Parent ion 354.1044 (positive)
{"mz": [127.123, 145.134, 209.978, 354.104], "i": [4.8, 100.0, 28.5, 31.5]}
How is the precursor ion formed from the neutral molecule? [M+H]+. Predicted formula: C16H20ClN3O2S. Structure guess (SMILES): CC(O)CN1CCN(C(=O)c2c[nH]cc2-c2ccc(Cl)s2)CC1. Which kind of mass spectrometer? Bruker timsTOF Pro 2. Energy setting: 20 eV. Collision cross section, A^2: 178.1.
